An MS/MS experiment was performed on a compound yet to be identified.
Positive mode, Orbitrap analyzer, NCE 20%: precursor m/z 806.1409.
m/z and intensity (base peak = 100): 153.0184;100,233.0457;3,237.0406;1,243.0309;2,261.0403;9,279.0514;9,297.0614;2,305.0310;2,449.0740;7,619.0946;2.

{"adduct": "[M+NH4]+", "neutral_mass": "788.1072", "precursor_ion": "C34H32NO22+", "fragments": "153.0184 C7H5O4+", "formula": "C34H28O22", "rdbe": "21", "class": "Tannins", "np_class": "Shikimates and Phenylpropanoids; Phenolic acids (C6-C1)", "groups": "ester; phenol; alcohol; benzene ring", "name": "1,3,4,6-Tetragalloylglucose", "smiles": "O=C(OCC1OC(OC(=O)c2cc(O)c(O)c(O)c2)C(O)C(OC(=O)c2cc(O)c(O)c(O)c2)C1OC(=O)c1cc(O)c(O)c(O)c1)c1cc(O)c(O)c(O)c1", "reported_from": "Euphorbia helioscopia, Euphorbia watanabei, Euphorbia maculata and 4 more"}
